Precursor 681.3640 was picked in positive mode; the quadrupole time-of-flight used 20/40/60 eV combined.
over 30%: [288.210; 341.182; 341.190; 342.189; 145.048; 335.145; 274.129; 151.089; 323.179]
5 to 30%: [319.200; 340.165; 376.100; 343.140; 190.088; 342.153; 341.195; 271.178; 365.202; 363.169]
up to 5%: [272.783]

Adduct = [2M+H]+
Formula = C20H24N2O3
Smiles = CCCNC(=O)c1cccc(C(=O)NCC(O)Cc2ccccc2)c1
